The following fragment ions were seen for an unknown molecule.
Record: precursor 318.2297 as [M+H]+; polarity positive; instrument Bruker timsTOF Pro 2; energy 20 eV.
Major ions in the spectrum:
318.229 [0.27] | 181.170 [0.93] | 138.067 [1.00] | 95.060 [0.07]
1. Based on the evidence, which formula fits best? C17H27N5O
2. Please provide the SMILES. Cn1ccnc1CNC(=O)N1CCN(C2CC3CCC2C3)CC1
